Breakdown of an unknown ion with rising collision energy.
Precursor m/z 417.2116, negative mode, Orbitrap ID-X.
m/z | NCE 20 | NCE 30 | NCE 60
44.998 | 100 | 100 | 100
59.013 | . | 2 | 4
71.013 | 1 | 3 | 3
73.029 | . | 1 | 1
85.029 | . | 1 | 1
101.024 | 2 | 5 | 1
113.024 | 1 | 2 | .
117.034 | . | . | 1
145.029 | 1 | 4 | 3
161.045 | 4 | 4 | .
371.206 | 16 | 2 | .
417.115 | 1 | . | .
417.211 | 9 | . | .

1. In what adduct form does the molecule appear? [M+HCOO]-
2. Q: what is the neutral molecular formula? C19H32O7
3. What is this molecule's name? 3,5,5-Trimethyl-4-[3-(beta-D-glucopyranosyloxy)butyl]-2-cyclohexene-1-one
4. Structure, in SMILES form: CC1=CC(=O)CC(C)(C)C1CCC(C)OC1OC(CO)C(O)C(O)C1O
